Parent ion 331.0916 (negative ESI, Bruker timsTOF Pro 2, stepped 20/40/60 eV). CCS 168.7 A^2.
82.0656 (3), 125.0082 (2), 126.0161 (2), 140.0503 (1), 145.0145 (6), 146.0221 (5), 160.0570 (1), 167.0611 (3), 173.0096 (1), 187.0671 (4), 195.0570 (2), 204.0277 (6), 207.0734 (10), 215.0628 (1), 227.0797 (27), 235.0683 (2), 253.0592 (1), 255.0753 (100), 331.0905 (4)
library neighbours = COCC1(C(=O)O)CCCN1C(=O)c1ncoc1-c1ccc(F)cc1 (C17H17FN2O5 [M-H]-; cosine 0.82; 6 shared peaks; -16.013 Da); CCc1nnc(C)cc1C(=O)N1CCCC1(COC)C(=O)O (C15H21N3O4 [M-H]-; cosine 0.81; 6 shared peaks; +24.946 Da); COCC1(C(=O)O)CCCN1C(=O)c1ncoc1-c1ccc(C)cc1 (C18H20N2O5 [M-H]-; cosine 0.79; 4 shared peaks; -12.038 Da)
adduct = [M-H]-
formula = C14H15F3N2O4
smiles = COCC1(C(=O)O)CCCN1C(=O)c1ccc(C(F)(F)F)cn1
